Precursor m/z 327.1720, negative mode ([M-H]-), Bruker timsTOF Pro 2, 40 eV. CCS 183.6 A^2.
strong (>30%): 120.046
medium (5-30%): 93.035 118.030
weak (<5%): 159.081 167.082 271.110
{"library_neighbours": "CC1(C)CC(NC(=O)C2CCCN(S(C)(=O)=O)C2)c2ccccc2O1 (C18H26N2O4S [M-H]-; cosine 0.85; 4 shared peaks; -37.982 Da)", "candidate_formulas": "C12H24N8OS (-0.3 ppm), C19H24N2O3 (+1.8 ppm), C14H25ClN6O (+4.4 ppm); 38 CHNOPSFCl formulas within 10 ppm", "formula": "C19H24N2O3", "groups": "amide; nitrile; benzene ring", "smiles": "CC1(C)CC(NC(=O)CC2(C#N)CCOCC2)c2ccccc2O1"}
